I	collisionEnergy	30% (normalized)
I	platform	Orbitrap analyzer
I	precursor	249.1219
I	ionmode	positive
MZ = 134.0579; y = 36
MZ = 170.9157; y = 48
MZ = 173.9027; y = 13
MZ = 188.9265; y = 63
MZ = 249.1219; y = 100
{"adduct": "[M+Na]+", "candidate_formulas": "C8H19FN2O4 (-0.9 ppm), C11H18N2O3 (+4.1 ppm)", "formula": "C11H18N2O3", "precursor_ion": "C11H18N2NaO3+", "smiles": "O=C(O)C1CCN(C(=O)N2CCCC2)CC1"}
